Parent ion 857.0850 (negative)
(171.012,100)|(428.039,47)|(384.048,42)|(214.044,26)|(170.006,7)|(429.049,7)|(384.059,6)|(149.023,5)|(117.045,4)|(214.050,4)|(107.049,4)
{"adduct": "[2M-H]-", "formula": "C19H15N3O5S2", "precursor_ion": "C38H29N6O10S4-", "fragments": "171.012 C7H7O3S-; 149.023 C8H5O3-; 107.049 C7H7O-", "smiles": "COc1ccc(C(=O)O)cc1S(=O)(=O)Nc1ccc(-c2cn3ccsc3n2)cc1", "instrument": "Bruker timsTOF Pro 2", "collision_energy": "60 eV", "ccs": "266.8"}
